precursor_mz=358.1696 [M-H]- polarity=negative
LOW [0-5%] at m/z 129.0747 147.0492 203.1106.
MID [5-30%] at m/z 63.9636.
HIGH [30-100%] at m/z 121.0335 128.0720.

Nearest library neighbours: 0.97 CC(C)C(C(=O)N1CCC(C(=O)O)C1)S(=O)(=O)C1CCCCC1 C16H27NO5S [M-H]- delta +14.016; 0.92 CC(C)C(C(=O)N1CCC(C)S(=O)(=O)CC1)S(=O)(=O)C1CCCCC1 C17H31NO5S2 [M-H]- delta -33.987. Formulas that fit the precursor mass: C13H25F4N5S (+0.5 ppm), C17H29NO5S (+0.6 ppm), C10H29N7O3S2 (-1.3 ppm), C19H26N3O2P (+1.7 ppm), C13H28F2N3O4P (-4.7 ppm); 50 CHNOPSFCl formulas within 10 ppm. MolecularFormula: C17H29NO5S. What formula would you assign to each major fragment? 128.0720 C6H10NO2-, 121.0335 C4H9O2S-, 63.9636 O2S-. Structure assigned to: 1-[2-(cyclohexanesulfonyl)-3-methylbutanoyl]-3-methylpyrrolidine-3-carboxylic acid. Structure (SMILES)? CC(C)C(C(=O)N1CCC(C)(C(=O)O)C1)S(=O)(=O)C1CCCCC1. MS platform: Bruker timsTOF Pro 2. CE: 40 eV. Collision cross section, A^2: 181.2.
